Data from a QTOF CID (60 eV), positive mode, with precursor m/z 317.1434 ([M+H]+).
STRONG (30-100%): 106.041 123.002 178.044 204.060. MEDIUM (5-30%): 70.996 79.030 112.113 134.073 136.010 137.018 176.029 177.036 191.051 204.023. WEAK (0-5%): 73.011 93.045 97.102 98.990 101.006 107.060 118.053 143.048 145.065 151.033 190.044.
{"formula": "C16H20N4OS", "smiles": "n1c(-c2ncccn2)sc(C(=O)N2C(C)CCC2CC)c1C", "name": "2-[5-(2-ethyl-5-methylpyrrolidine-1-carbonyl)-4-methyl-1,3-thiazol-2-yl]pyrimidine"}
